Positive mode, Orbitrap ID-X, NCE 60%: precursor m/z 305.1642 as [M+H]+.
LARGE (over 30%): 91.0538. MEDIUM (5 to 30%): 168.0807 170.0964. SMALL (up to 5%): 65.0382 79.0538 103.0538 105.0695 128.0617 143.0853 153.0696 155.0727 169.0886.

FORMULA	C20H20N2O
SMILES	O=C(NCc1ccccc1)C(Cc1ccccc1)n1cccc1
